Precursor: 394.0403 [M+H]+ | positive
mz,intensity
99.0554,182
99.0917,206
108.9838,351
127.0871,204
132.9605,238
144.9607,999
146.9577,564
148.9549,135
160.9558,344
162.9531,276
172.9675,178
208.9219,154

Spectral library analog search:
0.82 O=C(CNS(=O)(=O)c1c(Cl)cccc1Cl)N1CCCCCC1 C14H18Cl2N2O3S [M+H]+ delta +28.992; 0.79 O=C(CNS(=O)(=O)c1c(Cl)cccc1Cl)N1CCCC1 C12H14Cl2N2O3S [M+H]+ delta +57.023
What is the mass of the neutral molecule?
393.0317
Formulas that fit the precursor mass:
C14H17Cl2N3O4S (+3.4 ppm), C20H9ClFN3O3 (+3.5 ppm), C13H20Cl2F2NO2PS (+8.3 ppm); 204 CHNOPSFCl formulas within 10 ppm
State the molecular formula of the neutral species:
C14H17Cl2N3O4S
What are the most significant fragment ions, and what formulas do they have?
208.9219 C6H3Cl2O2S+, 144.9607 C6H3Cl2+, 127.0871 C6H11N2O+, 108.9838 C6H2Cl+, 99.0917 C5H11N2+, 99.0554 C4H7N2O+
Can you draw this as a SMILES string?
O=C(CNS(=O)(=O)c1c(Cl)cccc1Cl)N1CCCN(C)C(=O)C1
MS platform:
Bruker timsTOF Pro 2
Which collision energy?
60 eV
Collision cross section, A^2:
178.3
